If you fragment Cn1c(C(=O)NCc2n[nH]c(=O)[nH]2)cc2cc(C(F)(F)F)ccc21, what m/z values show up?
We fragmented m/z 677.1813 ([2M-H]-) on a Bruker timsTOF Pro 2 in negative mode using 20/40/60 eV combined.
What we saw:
# tall, above 30% of base peak
338.087 [C14H11F3N5O2-]
# medium, 5-30%
139.026 [C4H3N4O2-]
# short, below 5%
677.183
